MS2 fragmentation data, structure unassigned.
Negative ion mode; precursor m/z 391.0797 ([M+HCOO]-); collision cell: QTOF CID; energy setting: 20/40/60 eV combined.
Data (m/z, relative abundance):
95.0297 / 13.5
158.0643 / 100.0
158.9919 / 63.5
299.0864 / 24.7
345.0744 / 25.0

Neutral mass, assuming [M+HCOO]-: 391.0797 - 44.9982 = 346.0815 Da.
Accurate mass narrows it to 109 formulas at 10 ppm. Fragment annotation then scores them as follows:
C16H18Cl2F2N2 0.0 ppm, 100%
C9H11F5N6O3 +0.6 ppm, 100%
C15H12F2N6S +0.8 ppm, 100%
C17H18N2O2S2 +1.5 ppm, 100%
C14H19FN2O3S2 -1.8 ppm, 100%
Fragments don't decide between C14H19FN2O3S2 and C16H18Cl2F2N2 here. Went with C14H19FN2O3S2 (-1.8 ppm, RDBE 6).
Can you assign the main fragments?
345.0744 C14H18FN2O3S2-, loss of formic acid from the adduct (CH2O2)
299.0864 C13H16FN2O3S-, loss of C2H4O2S
158.9919 C6H4FO2S-, loss of C9H16N2O3S
158.0643 C7H12NOS-, loss of C8H8FNO4S
95.0297 C6H4F-, loss of C9H16N2O5S2
Pieces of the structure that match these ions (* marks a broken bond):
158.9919 *S(=O)(=O)c1cccc(F)c1
158.0643 *SCC(*)C(=O)NC(C)(C)C
95.0297 *c1cccc(F)c1
The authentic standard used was N-tert-butyl-3-(3-fluorobenzenesulfonyl)-1,3-thiazolidine-4-carboxamide, C14H19FN2O3S2, SMILES CC(C)(C)NC(=O)C1CSCN1S(=O)(=O)c1cccc(F)c1.
